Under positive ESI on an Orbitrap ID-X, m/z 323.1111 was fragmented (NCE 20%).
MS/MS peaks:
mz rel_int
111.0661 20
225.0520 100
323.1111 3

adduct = [M+H]+
formula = C15H13F3N4O
fragments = 225.0520 C12H8F3O+; 111.0661 C4H7N4+
smiles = Cc1nc(NCc2ccc(-c3cccc(C(F)(F)F)c3)o2)n[nH]1
